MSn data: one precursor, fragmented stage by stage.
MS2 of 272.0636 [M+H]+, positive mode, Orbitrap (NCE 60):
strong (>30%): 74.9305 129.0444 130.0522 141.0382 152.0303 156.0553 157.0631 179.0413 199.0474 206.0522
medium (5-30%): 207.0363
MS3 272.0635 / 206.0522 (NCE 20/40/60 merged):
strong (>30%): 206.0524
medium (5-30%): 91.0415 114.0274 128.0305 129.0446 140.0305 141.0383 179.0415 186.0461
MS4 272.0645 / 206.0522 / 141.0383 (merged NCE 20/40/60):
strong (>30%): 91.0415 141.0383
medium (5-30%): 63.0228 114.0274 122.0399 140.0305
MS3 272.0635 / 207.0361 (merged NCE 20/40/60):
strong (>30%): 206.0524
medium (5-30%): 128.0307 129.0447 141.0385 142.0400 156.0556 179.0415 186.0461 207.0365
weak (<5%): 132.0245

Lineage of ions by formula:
C11H9F3N3O2+, minus CH3FO2 gives C10H6F2N3+
formula: C11H8F3N3O2
smiles: O=C(O)c1cc2nc(C3CC3)cc(C(F)(F)F)n2n1
